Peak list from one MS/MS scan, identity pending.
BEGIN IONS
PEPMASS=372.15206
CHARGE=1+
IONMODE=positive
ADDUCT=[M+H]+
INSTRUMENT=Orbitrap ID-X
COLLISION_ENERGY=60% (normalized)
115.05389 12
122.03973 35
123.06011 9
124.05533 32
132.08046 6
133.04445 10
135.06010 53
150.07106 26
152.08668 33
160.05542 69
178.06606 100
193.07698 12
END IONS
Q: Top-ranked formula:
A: C20H19F2N3O2
Q: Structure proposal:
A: O=C(NC1CCN(c2ccccc2F)C1=O)N1CCc2cc(F)ccc2C1
